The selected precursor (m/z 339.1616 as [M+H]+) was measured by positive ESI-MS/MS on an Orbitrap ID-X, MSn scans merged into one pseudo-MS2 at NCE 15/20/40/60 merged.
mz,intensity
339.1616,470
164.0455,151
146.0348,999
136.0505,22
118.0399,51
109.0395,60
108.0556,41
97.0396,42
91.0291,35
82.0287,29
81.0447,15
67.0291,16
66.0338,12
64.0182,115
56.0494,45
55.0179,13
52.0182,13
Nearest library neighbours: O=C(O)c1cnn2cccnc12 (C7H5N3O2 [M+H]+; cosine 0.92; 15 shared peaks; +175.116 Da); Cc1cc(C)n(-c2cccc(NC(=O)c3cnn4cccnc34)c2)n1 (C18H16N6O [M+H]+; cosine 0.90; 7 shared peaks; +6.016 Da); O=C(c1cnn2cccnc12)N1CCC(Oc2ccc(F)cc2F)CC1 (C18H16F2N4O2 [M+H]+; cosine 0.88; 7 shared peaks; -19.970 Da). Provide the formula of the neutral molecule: C19H19FN4O. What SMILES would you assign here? O=C(c1cnn2cccnc12)N1CCC(Cc2cccc(F)c2)CC1.
